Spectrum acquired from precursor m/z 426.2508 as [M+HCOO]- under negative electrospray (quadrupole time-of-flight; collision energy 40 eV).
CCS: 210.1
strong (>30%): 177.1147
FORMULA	C22H31N5O
FRAGMENTS	177.1147 C9H13N4-
RDBE	10
SMILES	CCCC(CCc1ccccc1)NC(=O)N1CCC(Nc2cccnn2)CC1
